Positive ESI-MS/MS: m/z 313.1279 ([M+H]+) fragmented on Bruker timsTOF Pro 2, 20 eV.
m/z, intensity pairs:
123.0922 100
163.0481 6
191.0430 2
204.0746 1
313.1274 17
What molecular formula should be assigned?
C14H15F3N4O
State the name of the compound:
N-methyl-N-(5-methylpyridin-2-yl)-2-[1-(2,2,2-trifluoroethyl)-1H-pyrazol-3-yl]acetamide
Annotation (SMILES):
Cc1ccc(N(C)C(=O)Cc2ccn(CC(F)(F)F)n2)nc1
